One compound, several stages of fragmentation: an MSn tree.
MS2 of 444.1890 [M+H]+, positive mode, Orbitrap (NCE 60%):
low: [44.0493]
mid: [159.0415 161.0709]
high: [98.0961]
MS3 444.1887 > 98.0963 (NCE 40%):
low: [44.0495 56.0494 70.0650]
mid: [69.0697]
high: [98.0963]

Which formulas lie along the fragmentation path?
C24H25F3N3O2+ -(C18H13F3N2O2)-> C6H12N+
1. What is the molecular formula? C24H24F3N3O2
2. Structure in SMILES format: Cc1nc2ccccc2c(=O)n1CC1CCN(C(=O)Cc2cccc(C(F)(F)F)c2)CC1
